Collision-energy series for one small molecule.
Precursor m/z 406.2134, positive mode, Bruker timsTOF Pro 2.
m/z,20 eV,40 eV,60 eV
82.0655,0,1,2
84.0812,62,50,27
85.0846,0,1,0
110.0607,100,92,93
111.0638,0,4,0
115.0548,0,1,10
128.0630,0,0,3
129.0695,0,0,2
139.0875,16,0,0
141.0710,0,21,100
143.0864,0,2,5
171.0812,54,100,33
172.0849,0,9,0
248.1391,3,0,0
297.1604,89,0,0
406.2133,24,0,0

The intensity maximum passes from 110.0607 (C6H8NO+) at low energy to 141.0710 (C11H9+) at high energy.
ADDUCT: [M+H]+
FRAGMENTS: 297.1604 C18H21N2O2+, 171.0812 C12H11O+, 141.0710 C11H9+, 139.0875 C7H11N2O+, 110.0607 C6H8NO+, 84.0812 C5H10N+
FORMULA: C24H27N3O3
SMILES: N1(C(=O)NCc2c(OC)ccc3ccccc23)CCC(Oc2ccncc2C)CC1
